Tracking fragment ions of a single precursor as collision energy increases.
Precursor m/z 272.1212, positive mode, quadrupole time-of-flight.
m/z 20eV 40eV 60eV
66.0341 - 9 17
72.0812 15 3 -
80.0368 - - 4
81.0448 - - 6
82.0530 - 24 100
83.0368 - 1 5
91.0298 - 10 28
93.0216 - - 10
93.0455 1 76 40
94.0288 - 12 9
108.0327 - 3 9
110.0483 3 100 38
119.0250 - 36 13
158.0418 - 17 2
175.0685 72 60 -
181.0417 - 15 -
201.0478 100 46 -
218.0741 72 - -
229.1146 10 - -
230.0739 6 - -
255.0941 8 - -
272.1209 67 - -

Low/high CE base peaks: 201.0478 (C8H7F2N2O2+) / 82.0530 (C4H6N2+).
{"adduct": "[M+H]+", "fragments": "218.0741 C8H10F2N3O2+; 201.0478 C8H7F2N2O2+; 181.0417 C8H6FN2O2+; 175.0685 C7H9F2N2O+; 158.0418 C7H6F2NO+; 94.0288 C5H4NO+; 82.0530 C4H6N2+; 72.0812 C4H10N+", "formula": "C12H15F2N3O2", "smiles": "O=C(NCC1CC1)Nc1cccc(OCC(F)F)n1"}
